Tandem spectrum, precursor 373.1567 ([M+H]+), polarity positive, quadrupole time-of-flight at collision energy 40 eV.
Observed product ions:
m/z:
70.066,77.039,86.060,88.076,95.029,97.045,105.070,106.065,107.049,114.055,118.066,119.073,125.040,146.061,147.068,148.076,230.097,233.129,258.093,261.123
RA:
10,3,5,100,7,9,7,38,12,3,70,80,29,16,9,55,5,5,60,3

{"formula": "C20H21FN2O4", "groups": "amide, benzene ring, morpholine, aryl fluoride", "smiles": "O=C(COc1ccc(F)cc1)Nc1ccc(CC(=O)N2CCOCC2)cc1", "name": "2-(4-fluorophenoxy)-N-{4-[2-(morpholin-4-yl)-2-oxoethyl]phenyl}acetamide"}
